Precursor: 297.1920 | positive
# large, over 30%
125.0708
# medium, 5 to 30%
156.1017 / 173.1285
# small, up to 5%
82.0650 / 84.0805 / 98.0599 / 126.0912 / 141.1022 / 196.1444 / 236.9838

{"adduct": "[M+H]+", "neutral_mass": "296.1848", "formula": "C14H24N4O3", "precursor_ion": "C14H25N4O3+", "smiles": "Cn1cc(O)c(C(C)NC(=O)CC2CCN(OC)CC2)n1", "instrument": "Orbitrap ID-X", "collision_energy": "30% (normalized)"}
